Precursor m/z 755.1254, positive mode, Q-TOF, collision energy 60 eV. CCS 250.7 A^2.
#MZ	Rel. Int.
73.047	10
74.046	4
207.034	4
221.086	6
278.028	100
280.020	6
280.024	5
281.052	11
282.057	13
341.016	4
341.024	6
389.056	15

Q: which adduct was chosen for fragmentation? [2M+Na]+. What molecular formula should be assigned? C16H15FN2O5S. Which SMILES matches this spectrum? COC(=O)CNC(=O)c1cccc(S(=O)(=O)Nc2ccc(F)cc2)c1.
